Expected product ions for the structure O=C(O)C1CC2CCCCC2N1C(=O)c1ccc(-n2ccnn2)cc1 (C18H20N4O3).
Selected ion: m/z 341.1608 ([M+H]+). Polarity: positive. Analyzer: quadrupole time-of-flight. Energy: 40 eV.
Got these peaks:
75.0234/4 "C6H3+" | 89.0389/15 "C7H5+" | 104.0261/13 | 116.0498/44 | 124.1124/7 "C8H14N+" | 144.0447/100 "C9H6NO+" | 172.0512/4 "C9H6N3O+" | 174.0671/3 "C9H8N3O+" | 190.0616/7 | 297.1716/35 "C17H21N4O+" | 313.1670/6 "C17H21N4O2+" | 341.1610/8 "C18H21N4O3+"
